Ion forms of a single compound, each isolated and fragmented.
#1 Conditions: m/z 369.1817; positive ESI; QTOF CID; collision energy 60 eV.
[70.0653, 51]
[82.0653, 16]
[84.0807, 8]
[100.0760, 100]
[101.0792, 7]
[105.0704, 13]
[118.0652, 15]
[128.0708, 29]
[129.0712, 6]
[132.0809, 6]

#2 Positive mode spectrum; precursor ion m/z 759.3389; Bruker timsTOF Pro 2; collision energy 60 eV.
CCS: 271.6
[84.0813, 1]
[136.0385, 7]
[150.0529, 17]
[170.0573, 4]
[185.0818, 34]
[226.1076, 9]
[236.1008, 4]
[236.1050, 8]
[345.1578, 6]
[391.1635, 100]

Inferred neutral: 368.1744 from 369.1817 as [M+H]+, 368.1748 from 759.3389 as [2M+Na]+
formula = C21H24N2O4
fragments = from the [M+H]+ precursor, 128.0708 C6H10NO2+, 118.0652 C8H8N+, 100.0760 C5H10NO+, 82.0653 C5H8N+, 70.0653 C4H8N+
smiles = O=C(CN1CCCC1C(=O)O)NCc1ccccc1COc1ccccc1
